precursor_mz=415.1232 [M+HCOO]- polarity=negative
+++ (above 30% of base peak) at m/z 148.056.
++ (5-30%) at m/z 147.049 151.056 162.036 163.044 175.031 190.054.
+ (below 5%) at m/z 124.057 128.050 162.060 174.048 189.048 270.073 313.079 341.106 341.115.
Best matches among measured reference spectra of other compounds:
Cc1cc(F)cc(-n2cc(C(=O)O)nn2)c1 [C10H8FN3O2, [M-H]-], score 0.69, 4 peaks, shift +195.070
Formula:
C19H16F2N4O2
What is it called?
1-(4-fluoro-2-methylphenyl)-N-[(4S)-8-fluoro-3,4-dihydro-2H-1-benzopyran-4-yl]-1H-1,2,3-triazole-4-carboxamide
Annotation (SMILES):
Cc1cc(F)ccc1-n1cc(C(=O)NC2CCOc3c(F)cccc32)nn1
MS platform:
Bruker timsTOF Pro 2
Collision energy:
40 eV
Collision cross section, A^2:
197.1
